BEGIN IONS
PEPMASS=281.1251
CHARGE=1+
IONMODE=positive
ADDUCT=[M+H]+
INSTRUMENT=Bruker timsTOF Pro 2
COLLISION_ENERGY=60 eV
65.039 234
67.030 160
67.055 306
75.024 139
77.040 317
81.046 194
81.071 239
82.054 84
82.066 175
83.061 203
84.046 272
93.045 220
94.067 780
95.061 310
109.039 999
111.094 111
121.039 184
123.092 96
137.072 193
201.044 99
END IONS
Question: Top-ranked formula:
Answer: C12H16N4O4
Question: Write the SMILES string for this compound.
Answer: COCc1nn(Cc2nc(C3CCCC3)no2)c(=O)o1
Question: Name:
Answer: 3-[(3-cyclopentyl-1,2,4-oxadiazol-5-yl)methyl]-5-(methoxymethyl)-2,3-dihydro-1,3,4-oxadiazol-2-one
